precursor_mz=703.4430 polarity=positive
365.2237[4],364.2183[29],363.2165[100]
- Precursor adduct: [2M+Na]+
- Determine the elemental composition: C20H28N4O
- Major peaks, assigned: 363.2165 C20H28N4NaO+
- Which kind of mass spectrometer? Bruker timsTOF Pro 2
- Which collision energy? 20 eV
- CCS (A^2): 266.2
